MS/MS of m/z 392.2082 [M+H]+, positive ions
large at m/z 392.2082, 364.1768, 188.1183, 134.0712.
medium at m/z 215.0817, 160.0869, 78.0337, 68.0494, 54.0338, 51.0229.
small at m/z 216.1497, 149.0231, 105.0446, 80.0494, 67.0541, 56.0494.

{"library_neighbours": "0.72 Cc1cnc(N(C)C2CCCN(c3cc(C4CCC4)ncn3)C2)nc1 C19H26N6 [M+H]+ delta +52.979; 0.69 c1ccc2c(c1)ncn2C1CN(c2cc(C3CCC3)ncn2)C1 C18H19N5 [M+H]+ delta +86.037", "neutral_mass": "391.2008", "candidate_formulas": "C22H25N5O2 (+0.3 ppm), C18H30FNO7 (+0.7 ppm), C10H28F2N9O3P (-3.0 ppm); 33 CHNOPSFCl formulas within 5 ppm", "formula": "C22H25N5O2", "neutral_losses": "C2H4 (ethylene) to 364.1768", "smiles": "O=C1CN(C2CCN(c3cc(C4CCC4)ncn3)CC2)C(=O)N1c1ccccc1", "name": "1-[1-(6-cyclobutylpyrimidin-4-yl)piperidin-4-yl]-3-phenylimidazolidine-2,4-dione", "instrument": "Orbitrap ID-X, MSn scans merged into one pseudo-MS2", "collision_energy": "stepped or merged NCE 20/40/45/60"}
